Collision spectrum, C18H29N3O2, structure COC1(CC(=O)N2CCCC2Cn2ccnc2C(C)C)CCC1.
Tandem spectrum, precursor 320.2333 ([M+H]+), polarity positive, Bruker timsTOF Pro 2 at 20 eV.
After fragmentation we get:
85.065: 8
126.092: 26
210.150: 100
320.234: 55
